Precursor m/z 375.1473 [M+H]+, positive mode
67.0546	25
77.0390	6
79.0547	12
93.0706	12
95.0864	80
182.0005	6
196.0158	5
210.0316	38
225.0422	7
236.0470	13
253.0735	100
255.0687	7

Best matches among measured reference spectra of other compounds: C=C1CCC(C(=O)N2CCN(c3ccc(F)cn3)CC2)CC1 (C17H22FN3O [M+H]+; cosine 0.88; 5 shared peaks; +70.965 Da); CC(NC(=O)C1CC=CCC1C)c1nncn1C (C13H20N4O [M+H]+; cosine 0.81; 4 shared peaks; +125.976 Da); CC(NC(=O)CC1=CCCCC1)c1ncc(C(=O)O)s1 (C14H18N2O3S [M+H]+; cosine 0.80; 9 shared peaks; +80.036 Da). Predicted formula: C16H21F3N4OS. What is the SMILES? C=CCC(CC=C)C(=O)N1CCCN(c2nnc(C(F)(F)F)s2)CC1. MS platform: Bruker timsTOF Pro 2. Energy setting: 40 eV. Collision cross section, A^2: 173.3.
